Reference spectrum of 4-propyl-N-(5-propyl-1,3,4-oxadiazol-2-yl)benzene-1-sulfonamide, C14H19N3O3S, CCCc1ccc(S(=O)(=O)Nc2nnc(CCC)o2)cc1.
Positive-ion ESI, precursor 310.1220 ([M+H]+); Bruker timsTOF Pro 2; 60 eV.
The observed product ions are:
abundant [>30%] | 91.0549 [C7H7+]
less abundant [5-30%] | 65.0391; 77.0389 [C6H5+]; 103.0553 [C8H7+]; 104.0624 [C8H8+]; 115.0551
low abundance [<5%] | 79.0545 [C6H7+]; 117.0705 [C9H9+]
